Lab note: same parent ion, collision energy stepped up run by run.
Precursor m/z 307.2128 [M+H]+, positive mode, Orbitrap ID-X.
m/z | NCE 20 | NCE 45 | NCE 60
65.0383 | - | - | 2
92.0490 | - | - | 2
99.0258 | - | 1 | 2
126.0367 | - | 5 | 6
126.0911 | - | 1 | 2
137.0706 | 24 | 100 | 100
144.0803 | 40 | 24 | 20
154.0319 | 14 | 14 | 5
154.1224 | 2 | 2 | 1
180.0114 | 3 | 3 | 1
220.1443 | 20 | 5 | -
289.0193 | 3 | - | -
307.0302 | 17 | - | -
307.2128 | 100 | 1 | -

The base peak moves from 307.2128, C16H27N4O2+, at the lowest energy to 137.0706, C7H9N2O+, at the highest.
- Best-fit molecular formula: C16H26N4O2
- Write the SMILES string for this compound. C1CN(C2(CNC(=O)c3c(C)nn(C)c3C)CCC2)CCO1
